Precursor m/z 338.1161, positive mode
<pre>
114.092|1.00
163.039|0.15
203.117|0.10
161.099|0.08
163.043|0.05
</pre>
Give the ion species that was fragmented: [M+H-NH3]+
Neutral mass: 354.1346
Molecular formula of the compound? C17H23ClN2O4
Substructures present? amide; methoxy; benzene ring; pyrrolidine; aryl chloride
Structural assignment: COCC1(C(N)=O)CCCN1C(=O)CCc1ccc(OC)c(Cl)c1
Any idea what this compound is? 1-[3-(3-chloro-4-methoxyphenyl)propanoyl]-2-(methoxymethyl)pyrrolidine-2-carboxamide
Which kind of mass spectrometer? Bruker timsTOF Pro 2
CE: 20 eV
